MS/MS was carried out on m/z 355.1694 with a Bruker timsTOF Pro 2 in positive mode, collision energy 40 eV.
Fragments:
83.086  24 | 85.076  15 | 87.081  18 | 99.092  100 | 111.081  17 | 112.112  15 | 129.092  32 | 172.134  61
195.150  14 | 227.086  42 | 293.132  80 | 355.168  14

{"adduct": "[M+H]+", "neutral_mass": "354.1613", "precursor_ion": "C17H27N2O4S+", "fragments": "293.132 C15H21N2O2S+; 172.134 C9H18NO2+; 99.092 C5H11N2+", "formula": "C17H26N2O4S", "rdbe": "6", "groups": "carboxylic acid, tertiary amine, sulfonamide, benzene ring, piperazine", "name": "5-[4-(benzenesulfonyl)piperazin-1-yl]-3,3-dimethylpentanoic acid", "smiles": "CC(C)(CCN1CCN(S(=O)(=O)c2ccccc2)CC1)CC(=O)O"}
